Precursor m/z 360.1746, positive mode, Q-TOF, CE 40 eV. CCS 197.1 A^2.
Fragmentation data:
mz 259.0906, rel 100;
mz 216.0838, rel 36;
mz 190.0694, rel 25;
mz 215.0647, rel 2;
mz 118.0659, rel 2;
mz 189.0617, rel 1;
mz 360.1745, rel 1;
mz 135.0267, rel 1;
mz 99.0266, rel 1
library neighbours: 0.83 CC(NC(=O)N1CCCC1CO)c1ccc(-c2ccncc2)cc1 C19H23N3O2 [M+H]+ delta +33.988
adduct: [M+H]+
candidate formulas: C11H27ClFN7OS (+0.8 ppm), C10H27FN7O2PS (+1.3 ppm), C19H25N3O2S (+1.6 ppm), C17H30NO3PS (-3.0 ppm); 65 CHNOPSFCl formulas within 10 ppm
formula: C19H25N3O2S
fragments: 259.0906 C14H15N2OS+; 216.0838 C13H14NS+; 190.0694 C11H12NS+
smiles: Cc1ccc(-c2nc(C)c(C(C)NC(=O)NC3CCOCC3)s2)cc1
